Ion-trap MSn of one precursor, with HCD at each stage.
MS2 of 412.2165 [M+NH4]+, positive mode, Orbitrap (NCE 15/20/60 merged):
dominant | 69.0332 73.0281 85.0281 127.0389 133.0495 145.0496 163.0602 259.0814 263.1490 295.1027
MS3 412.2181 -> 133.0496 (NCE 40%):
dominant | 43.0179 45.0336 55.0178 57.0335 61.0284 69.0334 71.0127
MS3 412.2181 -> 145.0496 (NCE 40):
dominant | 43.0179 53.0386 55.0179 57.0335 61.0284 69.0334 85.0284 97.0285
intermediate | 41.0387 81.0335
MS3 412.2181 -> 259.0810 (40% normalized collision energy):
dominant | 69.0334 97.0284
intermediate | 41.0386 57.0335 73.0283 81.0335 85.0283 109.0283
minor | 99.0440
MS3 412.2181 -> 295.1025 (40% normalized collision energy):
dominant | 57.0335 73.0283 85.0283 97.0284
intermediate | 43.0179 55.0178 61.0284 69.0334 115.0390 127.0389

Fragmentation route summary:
C17H34NO10+ -(C12H25NO6)-> C5H9O4+
C17H34NO10+ -(C11H25NO6)-> C6H9O4+
C17H34NO10+ -(C6H19NO3)-> C11H15O7+
C17H34NO10+ -(C6H15NO)-> C11H19O9+
Formula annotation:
C17H30O10
What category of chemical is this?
Fatty Acyls / Fatty acyl glycosides
Putative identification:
(Z)-3-Hexenylvicianoside
Molecular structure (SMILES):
C(CC=CCC)OC1OC(COC2OCC(O)C(O)C2O)C(O)C(O)C1O
